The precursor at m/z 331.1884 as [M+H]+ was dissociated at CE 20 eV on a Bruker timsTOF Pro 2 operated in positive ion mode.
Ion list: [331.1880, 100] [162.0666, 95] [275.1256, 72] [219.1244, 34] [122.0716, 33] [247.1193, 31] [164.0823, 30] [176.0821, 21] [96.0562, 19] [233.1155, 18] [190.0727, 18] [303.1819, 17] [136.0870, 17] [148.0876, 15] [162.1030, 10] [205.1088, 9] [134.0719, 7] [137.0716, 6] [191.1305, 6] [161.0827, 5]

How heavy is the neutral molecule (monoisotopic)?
330.1804
Molecular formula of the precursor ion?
C16H23N6O2+
Main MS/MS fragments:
275.1256 C12H15N6O2+, 247.1193 C12H15N4O2+, 219.1244 C11H15N4O+
m/z 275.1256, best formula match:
C12H15N6O2+
For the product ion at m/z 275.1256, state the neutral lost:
C4H8
Give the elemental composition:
C16H22N6O2
What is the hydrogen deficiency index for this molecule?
9
Substructure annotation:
amide, morpholine, pyrazole
What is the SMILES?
Cc1c(C(=O)N2CCOCC2CC2CC2)nnn1-c1cnn(C)c1
